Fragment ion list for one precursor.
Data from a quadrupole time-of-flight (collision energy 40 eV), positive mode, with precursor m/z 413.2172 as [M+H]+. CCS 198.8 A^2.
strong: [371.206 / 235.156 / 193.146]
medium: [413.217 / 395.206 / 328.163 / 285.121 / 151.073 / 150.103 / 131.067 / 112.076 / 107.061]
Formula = C20H27F3N4O2
Smiles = O=C(C)N1CCN(Cc2cccc(NC(=O)C3CCCC(C(F)(F)F)C3)n2)CC1
